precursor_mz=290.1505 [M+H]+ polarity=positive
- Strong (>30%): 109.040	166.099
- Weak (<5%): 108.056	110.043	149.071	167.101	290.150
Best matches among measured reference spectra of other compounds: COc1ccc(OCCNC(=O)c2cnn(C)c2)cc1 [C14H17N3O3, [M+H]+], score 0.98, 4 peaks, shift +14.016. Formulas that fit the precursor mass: C7H21ClFN7O2 (+1.0 ppm), C10H22F3N3OS (-1.2 ppm), C15H19N3O3 (+2.0 ppm), C13H21F2N3S (+2.8 ppm), C14H24ClNO3 (-4.3 ppm); 19 CHNOPSFCl formulas within 10 ppm. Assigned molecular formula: C15H19N3O3. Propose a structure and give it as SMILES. COc1ccc(OC(C)CNC(=O)c2cc(C)n[nH]2)cc1. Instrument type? Bruker timsTOF Pro 2. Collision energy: 20/40/60 eV combined. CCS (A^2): 171.1.
